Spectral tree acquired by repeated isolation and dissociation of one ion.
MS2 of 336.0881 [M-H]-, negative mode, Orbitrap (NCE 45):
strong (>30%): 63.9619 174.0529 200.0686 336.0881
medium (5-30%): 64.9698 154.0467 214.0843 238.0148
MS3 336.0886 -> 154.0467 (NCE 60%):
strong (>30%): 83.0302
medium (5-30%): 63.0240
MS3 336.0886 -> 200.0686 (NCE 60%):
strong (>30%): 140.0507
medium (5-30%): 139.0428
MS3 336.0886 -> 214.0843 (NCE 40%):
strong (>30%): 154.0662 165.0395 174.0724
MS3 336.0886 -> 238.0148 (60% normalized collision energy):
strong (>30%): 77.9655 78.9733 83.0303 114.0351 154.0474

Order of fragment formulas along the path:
C14H17F3NO3S- -(C3H11FO2)-> C11H6F2NOS-
- Molecular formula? C14H18F3NO3S
- Elucidated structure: Cc1cc(C(F)(F)F)ccc1S(=O)(=O)NC1CCCOCC1
- What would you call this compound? 2-methyl-N-(oxepan-4-yl)-4-(trifluoromethyl)benzene-1-sulfonamide
